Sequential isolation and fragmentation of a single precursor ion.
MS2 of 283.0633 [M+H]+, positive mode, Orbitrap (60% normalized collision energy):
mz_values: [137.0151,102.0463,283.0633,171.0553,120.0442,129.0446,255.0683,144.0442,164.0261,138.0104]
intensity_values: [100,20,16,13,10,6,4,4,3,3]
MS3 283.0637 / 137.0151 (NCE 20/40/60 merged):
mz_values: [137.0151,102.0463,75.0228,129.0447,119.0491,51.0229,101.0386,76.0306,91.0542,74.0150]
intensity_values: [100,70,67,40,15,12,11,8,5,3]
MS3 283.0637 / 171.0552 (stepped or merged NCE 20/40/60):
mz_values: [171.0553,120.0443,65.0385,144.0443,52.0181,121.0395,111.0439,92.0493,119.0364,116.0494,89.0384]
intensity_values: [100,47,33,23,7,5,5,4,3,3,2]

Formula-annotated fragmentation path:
C16H12ClN2O+, minus C6H5Cl gives C10H7N2O+
formula: C16H11ClN2O
smiles: c1cc(-c2nccc(-c3ccc(Cl)cc3)n2)ccc1O
